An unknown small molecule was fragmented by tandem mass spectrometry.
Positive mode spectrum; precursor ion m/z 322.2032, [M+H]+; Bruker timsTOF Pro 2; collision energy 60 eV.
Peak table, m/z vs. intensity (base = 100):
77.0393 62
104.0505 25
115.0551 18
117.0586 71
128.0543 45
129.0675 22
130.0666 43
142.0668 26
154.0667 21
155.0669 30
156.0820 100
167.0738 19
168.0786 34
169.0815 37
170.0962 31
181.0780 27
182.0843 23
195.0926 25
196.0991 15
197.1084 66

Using [M+H]+, the arithmetic 322.2032 - 1.0073 gives 321.1959 Da for M.
17 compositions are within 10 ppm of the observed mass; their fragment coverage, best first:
C19H23N5 +1.8 ppm, 77%
C16H24FN5O -1.8 ppm, 65%
C16H27N5S -8.7 ppm, 62%
Since C19H23N5 explains more fragment intensity than any rival, it was chosen (+1.8 ppm, RDBE 11).
Taking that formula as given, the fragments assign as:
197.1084 C13H13N2+, loss of C6H11N3
195.0926 C13H11N2+, loss of C6H13N3
181.0780 C12H9N2+, loss of C7H15N3
104.0505 C7H6N+, loss of C12H18N4
77.0393 C6H5+, loss of C13H19N5; phenyl
Fragment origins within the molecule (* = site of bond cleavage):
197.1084 *Cc1nn(-c2ccccc2)c2c1CCC2
195.0926 *Cc1nn(-c2ccccc2)c2c1CCC2
181.0780 *c1nn(-c2ccccc2)c2c1CCC2
77.0393 *c1ccccc1
Confirmed: c1nc(C(C)(C)C)nn1Cc1nn(-c2ccccc2)c2c1CCC2 (C19H23N5).
